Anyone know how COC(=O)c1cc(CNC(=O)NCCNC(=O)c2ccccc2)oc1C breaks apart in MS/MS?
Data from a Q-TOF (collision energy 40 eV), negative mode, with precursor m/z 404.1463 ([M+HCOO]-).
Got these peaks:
intense, above 30% of base peak | 136.041 163.087
moderate, 5-30% | 94.029 168.066
CCS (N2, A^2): 200.2
